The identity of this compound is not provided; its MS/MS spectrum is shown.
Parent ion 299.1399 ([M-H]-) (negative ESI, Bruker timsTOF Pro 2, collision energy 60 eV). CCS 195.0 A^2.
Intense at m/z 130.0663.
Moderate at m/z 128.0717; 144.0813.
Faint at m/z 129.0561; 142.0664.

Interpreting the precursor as [M-H]- gives M = 299.1399 + 1.0073, i.e. 300.1472 Da.
formula_candidates=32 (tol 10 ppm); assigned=C17H20N2O3; error=-0.7 ppm; rdbe=9
Candidate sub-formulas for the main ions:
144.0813 C10H10N-, loss of C7H9NO3
130.0663 C9H8N-, loss of C8H11NO3
128.0717 C6H10NO2-, loss of C11H9NO
Identified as 1-[2-(3-methyl-1H-indol-1-yl)acetyl]piperidine-4-carboxylic acid (C17H20N2O3); SMILES: Cc1cn(CC(=O)N2CCC(C(=O)O)CC2)c2ccccc12
Positional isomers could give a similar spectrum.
